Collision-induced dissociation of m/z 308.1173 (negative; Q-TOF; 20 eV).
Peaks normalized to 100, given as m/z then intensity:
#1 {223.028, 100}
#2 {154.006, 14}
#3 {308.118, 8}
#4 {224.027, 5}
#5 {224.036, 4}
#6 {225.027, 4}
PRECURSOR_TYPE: [M-H]-. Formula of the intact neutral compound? C15H20ClN3O2. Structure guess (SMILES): C=C(C)CN(C)C(=O)NCCNC(=O)c1ccc(Cl)cc1.
